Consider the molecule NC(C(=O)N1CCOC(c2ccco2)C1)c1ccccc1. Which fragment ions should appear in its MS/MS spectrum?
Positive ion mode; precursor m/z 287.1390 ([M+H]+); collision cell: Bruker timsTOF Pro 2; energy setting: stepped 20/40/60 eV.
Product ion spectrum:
strong (>30%): 79.0550 [C6H7+] 86.0607 [C4H8NO+] 105.0703 106.0656 [C7H8N+] 128.0624 157.0654 [C11H9O+] 242.1185 [C15H16NO2+]
medium (5-30%): 77.0392 [C6H5+] 91.0548 [C7H7+] 103.0549 [C8H7+] 127.0546 129.0699 136.0758 [C8H10NO+] 154.0868 [C8H12NO2+] 182.0820 [C9H12NO3+] 270.1135 [C16H16NO3+]
